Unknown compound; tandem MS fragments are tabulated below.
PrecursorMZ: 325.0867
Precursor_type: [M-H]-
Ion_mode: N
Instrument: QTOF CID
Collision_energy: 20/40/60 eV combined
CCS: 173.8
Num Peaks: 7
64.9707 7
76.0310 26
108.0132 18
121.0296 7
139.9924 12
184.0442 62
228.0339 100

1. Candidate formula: C14H18N2O5S
2. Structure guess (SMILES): C=CCNC(=O)COC(=O)c1ccc(S(=O)(=O)N(C)C)cc1
